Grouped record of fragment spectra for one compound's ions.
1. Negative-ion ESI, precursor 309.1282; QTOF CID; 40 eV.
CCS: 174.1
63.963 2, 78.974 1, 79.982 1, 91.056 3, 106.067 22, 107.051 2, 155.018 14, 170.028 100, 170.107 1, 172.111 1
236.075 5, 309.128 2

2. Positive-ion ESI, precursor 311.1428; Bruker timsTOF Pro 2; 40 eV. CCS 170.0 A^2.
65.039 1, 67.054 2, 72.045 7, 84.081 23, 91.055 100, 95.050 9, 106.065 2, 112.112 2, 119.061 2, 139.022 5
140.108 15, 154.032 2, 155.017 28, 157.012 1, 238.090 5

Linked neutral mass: 310.1355 from 309.1282 as [M-H]-; 310.1355 from 311.1428 as [M+H]+
FORMULA: C15H22N2O3S
FRAGMENTS: from the [M+H]+ precursor, 155.017 C7H7O2S+, 140.108 C8H14NO+, 95.050 C6H7O+, 91.055 C7H7+, 84.081 C5H10N+
SMILES: CCNC(=O)C1(NS(=O)(=O)c2ccc(C)cc2)CCCC1
